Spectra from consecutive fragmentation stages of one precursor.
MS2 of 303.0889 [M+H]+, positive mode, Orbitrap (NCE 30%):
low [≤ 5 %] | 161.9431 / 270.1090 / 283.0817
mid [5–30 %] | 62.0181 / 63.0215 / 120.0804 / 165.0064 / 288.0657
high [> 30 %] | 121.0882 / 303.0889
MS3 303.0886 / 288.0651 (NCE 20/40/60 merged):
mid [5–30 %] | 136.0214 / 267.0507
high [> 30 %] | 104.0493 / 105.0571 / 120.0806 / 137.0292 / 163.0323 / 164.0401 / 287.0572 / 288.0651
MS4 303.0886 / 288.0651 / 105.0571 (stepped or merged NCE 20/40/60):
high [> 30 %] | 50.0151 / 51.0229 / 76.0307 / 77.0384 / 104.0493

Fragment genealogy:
C12H14F3N4S+, minus CH3 gives C11H11F3N4S+
FORMULA	C12H13F3N4S
SMILES	CN(C)c1cccc(-n2c(C(F)(F)F)nn(C)c2=S)c1
